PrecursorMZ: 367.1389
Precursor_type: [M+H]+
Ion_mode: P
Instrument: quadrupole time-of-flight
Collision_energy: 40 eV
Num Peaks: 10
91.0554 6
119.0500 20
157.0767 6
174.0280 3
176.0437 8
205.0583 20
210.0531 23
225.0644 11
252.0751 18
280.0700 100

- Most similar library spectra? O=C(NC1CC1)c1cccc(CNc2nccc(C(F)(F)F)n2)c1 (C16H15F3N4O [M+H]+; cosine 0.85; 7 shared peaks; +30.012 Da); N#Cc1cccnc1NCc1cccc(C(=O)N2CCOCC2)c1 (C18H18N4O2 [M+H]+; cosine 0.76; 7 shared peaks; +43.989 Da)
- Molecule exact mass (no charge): 366.1304
- Based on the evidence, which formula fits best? C17H17F3N4O2
- What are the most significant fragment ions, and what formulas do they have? 280.0700 C13H9F3N3O+, 252.0751 C12H9F3N3+, 176.0437 C6H5F3N3+, 174.0280 C6H3F3N3+
- Annotated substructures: amide, benzene ring, morpholine, pyrimidine, trifluoromethyl
- Can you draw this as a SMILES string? O=C(c1cccc(CNc2nccc(C(F)(F)F)n2)c1)N1CCOCC1
- Compound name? N-{[3-(morpholine-4-carbonyl)phenyl]methyl}-4-(trifluoromethyl)pyrimidin-2-amine
